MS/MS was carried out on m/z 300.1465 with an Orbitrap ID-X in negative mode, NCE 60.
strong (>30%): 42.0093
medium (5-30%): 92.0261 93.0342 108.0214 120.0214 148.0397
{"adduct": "[M-H]-", "formula": "C15H19N5O2", "smiles": "CC(C)Oc1ccc(C(=O)N2CCC(c3nn[nH]n3)C2)cc1"}
